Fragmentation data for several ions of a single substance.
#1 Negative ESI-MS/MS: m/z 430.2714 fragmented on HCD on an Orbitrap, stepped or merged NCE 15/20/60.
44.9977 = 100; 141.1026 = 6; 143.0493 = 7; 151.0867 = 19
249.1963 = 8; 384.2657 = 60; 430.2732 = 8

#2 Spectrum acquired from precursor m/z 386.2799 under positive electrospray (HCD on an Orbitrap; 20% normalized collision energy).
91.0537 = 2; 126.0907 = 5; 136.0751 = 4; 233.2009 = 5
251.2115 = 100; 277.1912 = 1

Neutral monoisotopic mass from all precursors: 385.2732 from 430.2714 as [M+HCOO]-; 385.2726 from 386.2799 as [M+H]+.
Q: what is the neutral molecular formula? C23H35N3O2
What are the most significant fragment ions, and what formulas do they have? from the [M+HCOO]- precursor, 384.2657 C23H34N3O2-; 249.1963 C15H25N2O-
Name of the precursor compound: N-[2-(CYCLOHEX-1-EN-1-YL)ETHYL]-2-[1-(3,4,5-TRIMETHYL-1H-PYRROLE-2-CARBONYL)PIPERIDIN-4-YL]ACETAMIDE
SMILES: Cc1[nH]c(C(=O)N2CCC(CC(=O)NCCC3=CCCCC3)CC2)c(C)c1C
